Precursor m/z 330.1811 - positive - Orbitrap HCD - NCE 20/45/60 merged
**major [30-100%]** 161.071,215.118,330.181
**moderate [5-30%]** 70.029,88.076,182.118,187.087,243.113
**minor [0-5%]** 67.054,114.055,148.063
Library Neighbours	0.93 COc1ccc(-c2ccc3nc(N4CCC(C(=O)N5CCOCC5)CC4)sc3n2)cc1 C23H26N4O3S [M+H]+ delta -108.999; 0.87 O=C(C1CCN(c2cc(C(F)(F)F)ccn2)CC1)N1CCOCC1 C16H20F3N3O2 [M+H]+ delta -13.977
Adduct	[M+H]+
Neutral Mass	329.1739
Candidate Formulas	C18H23N3O3 (-0.4 ppm), C13H24ClN7O (+2.2 ppm), C12H29Cl2N5O (-3.3 ppm); 17 CHNOPSFCl formulas within 5 ppm
Formula	C18H23N3O3
Fragments	243.113 C14H15N2O2+, 215.118 C13H15N2O+, 187.087 C11H11N2O+, 161.071 C9H9N2O+, 70.029 C3H4NO+
Neutral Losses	C4H9NO (morpholine) to 243.113
Rdbe	9
Groups	amide, benzene ring, piperidine, morpholine
Smiles	Cc1ccc2oc(N3CCC(C(=O)N4CCOCC4)CC3)nc2c1
